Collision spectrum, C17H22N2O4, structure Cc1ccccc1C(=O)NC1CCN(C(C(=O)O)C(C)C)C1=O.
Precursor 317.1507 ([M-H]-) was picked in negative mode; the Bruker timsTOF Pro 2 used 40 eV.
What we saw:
# S, > 30 %
134.062 [C8H8NO-]
# M, 5–30 %
138.093 [C8H12NO-], 273.159, 160.077 [C10H10NO-], 202.086 [C12H12NO2-], 91.055 [C7H7-]
# W, ≤ 5 %
174.055 [C10H8NO2-], 120.081 [C8H10N-], 116.053 [C8H6N-], 147.083 [C10H11O-], 112.078 [C6H10NO-], 181.098 [C9H13N2O2-], 145.064, 174.093 [C11H12NO-], 130.066 [C9H8N-]
CCS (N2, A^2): 178.6
